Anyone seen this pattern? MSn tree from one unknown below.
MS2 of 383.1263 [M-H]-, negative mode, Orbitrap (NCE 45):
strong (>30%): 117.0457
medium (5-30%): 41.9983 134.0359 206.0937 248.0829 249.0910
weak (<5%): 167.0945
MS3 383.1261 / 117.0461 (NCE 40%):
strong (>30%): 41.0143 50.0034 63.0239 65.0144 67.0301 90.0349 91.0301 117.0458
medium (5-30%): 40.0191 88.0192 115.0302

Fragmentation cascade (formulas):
C21H15N6O2-, minus C14H10N4O2 gives C7H5N2-
formula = C21H16N6O2
smiles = O=C(Nc1cccc(Cn2nc3ccccn3c2=O)c1)c1ccc2cncn2c1
